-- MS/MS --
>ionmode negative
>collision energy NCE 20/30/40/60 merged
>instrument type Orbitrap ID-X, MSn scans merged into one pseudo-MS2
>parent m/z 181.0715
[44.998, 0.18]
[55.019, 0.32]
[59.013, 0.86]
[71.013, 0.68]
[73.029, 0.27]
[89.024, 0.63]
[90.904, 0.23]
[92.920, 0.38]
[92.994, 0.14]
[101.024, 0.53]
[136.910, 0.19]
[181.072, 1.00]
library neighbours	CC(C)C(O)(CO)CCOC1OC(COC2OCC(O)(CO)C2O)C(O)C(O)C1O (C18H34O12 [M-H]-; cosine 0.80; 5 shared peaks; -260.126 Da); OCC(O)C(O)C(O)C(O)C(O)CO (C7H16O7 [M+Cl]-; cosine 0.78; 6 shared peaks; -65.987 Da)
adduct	[M-H]-
formula	C6H14O6
np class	Carbohydrates / Saccharides
smiles	OCC(O)C(O)C(O)C(O)CO
reported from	Theonella swinhoei, Aronia melanocarpa, Schefflera bodinieri, Escherichia coli and 86 more
